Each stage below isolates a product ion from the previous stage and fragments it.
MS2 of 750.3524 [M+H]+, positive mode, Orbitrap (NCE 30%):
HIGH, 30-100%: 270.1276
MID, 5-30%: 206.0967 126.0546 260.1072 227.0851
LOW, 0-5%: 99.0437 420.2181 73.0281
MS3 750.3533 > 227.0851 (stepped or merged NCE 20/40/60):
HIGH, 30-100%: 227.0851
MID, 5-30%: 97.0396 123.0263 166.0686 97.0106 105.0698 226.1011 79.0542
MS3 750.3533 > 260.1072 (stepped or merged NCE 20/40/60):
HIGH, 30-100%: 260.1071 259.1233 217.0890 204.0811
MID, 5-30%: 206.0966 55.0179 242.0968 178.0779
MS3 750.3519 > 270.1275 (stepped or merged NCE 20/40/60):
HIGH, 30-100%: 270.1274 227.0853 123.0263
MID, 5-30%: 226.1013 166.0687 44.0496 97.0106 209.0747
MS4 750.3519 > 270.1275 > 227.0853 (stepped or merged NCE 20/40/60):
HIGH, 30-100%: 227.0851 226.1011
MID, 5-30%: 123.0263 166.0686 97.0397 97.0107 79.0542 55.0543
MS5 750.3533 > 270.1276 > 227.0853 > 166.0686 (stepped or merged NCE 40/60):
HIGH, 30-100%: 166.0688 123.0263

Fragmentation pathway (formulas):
C39H52N5O8S+ -(C29H37N3O6)-> C10H15N2O2S+
C39H52N5O8S+ -(C21H38N4O7S)-> C18H14NO+
FORMULA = C39H51N5O8S
SMILES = O=C(CCCCC1SCC2NC(=O)NC21)NCCOCCOCCOCCOCCC(=O)NCCC(=O)N1Cc2ccccc2C#Cc2ccccc21
NAME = DBCO-PEG4-Biotin
